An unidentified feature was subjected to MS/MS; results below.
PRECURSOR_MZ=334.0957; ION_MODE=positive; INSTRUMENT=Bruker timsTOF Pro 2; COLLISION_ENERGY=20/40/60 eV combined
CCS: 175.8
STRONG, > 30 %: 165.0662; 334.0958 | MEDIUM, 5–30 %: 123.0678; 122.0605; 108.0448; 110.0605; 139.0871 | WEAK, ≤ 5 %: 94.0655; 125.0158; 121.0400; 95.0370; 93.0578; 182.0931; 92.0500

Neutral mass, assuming [M+H]+: 334.0957 - 1.0073 = 333.0884 Da.
Of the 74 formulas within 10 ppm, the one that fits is C16H16ClN3O3 (+1.2 ppm, RDBE 10).
Which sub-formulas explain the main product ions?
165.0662 C8H9N2O2+, loss of C8H8ClNO
139.0871 C7H11N2O+, loss of C9H6ClNO2
125.0158 C7H6Cl+, loss of C9H11N3O3; chlorobenzyl
122.0605 C7H8NO+, loss of C9H9ClN2O2
121.0400 C6H5N2O+, loss of C10H12ClNO2
110.0605 C6H8NO+, loss of C10H9ClN2O2
108.0448 C6H6NO+, loss of C10H11ClN2O2
94.0655 C6H8N+, loss of C10H9ClN2O3
93.0578 C6H7N+, loss of C10H10ClN2O3
Identity: 3-(4-chloro-2,3-dihydro-1-benzofuran-3-yl)-1-[(4-methoxypyridin-3-yl)methyl]urea, C16H16ClN3O3, structure COc1ccncc1CNC(=O)NC1COc2cccc(Cl)c21.
